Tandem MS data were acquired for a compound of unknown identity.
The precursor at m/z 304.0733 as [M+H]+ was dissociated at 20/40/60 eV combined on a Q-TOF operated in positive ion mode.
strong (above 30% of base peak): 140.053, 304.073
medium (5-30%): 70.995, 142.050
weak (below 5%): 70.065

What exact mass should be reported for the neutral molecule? 303.0653. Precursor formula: C12H13F3N3OS+. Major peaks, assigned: 140.053 C7H10NS+. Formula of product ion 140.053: C7H10NS+. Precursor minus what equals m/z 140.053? C5H3F3N2O. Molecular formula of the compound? C12H12F3N3OS. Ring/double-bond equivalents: 7. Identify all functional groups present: thiazole; trifluoromethyl. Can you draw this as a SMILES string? CC(C)c1nc(Cn2nc(C(F)(F)F)ccc2=O)cs1.
